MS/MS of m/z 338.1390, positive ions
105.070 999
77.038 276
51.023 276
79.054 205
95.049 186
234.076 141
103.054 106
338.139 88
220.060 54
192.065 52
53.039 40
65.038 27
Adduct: [M+H]+
Candidate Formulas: C20H19NO4 (+0.9 ppm), C10H17F2N7O4 (+2.1 ppm), C7H22Cl2FN9O (+2.6 ppm); 26 CHNOPSFCl formulas within 5 ppm
Formula: C20H19NO4
Fragments: 234.076 C12H12NO4+; 220.060 C11H10NO4+; 192.065 C10H10NO3+; 105.070 C8H9+; 103.054 C8H7+; 79.054 C6H7+; 77.038 C6H5+
Diagnostic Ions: 77.038 = phenyl
Groups: ester, methoxy, benzene ring, pyridine
Smiles: COC(=O)c1cc(OCc2ccccc2C)c2cc(OC)ccc2n1
Instrument: Orbitrap ID-X, MSn scans merged into one pseudo-MS2
Collision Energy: NCE 20/30/40/60 merged
